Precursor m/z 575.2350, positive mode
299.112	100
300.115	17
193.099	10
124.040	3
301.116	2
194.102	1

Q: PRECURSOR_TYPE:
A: [2M+Na]+
Q: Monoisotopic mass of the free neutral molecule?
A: 276.1222
Q: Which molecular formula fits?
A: C13H16N4O3
Q: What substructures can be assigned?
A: amide; pyrrolidine
Q: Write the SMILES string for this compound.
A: CCc1ocnc1C(=O)N1CCCC1c1noc(C)n1
Q: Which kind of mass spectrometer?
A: Bruker timsTOF Pro 2
Q: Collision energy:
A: 40 eV
Q: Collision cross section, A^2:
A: 229.8
